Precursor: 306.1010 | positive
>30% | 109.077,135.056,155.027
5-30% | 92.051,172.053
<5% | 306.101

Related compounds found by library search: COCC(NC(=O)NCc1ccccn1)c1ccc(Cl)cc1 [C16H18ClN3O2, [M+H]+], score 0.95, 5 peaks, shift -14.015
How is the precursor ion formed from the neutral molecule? [M+H]+
Possible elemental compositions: C8H15F4N5OS (+1.2 ppm), C15H16ClN3O2 (+2.0 ppm), C14H16N3O3P (+2.6 ppm), C10H16FN5O3S (-6.8 ppm); 50 CHNOPSFCl formulas within 10 ppm
Neutral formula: C15H16ClN3O2
Key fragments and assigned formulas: 155.027 C8H8ClO+, 135.056 C7H7N2O+, 109.077 C6H9N2+
SMILES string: COc1cccc(Cl)c1CNC(=O)NCc1ccccn1
Which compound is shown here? 3-[(2-chloro-6-methoxyphenyl)methyl]-1-[(pyridin-2-yl)methyl]urea
Instrument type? Bruker timsTOF Pro 2
CE: 20 eV
Collision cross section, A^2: 167.8
